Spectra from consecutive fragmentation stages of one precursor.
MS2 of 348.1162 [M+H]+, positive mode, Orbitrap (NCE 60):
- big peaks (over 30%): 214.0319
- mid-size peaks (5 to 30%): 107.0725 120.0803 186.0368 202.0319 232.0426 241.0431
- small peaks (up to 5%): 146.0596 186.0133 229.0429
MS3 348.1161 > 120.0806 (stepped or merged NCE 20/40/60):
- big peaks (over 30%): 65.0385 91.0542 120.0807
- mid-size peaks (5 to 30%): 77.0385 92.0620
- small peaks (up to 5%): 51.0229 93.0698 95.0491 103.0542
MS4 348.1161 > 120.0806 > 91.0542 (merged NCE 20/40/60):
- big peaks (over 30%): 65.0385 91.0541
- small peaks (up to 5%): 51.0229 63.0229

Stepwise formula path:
C20H18N3OS+ -(C12H8N2OS)-> C8H10N+ -(CH3N)-> C7H7+
1. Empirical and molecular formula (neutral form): C20H17N3OS
2. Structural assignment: Cc1cccc(NCc2nc3scc(-c4ccccc4)c3c(=O)[nH]2)c1
